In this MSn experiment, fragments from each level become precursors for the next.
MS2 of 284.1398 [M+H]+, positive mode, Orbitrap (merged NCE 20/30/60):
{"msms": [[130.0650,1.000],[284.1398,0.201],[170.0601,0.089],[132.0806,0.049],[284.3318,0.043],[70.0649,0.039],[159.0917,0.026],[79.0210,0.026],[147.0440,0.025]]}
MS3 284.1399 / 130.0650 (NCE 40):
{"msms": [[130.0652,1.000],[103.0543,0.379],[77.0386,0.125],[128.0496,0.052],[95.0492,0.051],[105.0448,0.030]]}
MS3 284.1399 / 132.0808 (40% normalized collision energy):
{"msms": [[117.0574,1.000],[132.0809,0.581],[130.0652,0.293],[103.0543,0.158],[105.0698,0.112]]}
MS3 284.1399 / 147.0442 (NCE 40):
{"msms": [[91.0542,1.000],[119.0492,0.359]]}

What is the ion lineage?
C16H18N3O2+, minus C7H10N2O2 gives C9H8N+
C16H18N3O2+, minus C7H8N2O2 gives C9H10N+
formula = C16H17N3O2
smiles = c1[nH]c2ccccc2c1CC1NC(=O)C2CCCN2C1=O
reported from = Aspergillus fumigatus, Streptomyces xanthophaeus, Streptomyces filamentosus, Streptomyces asenjonii and others
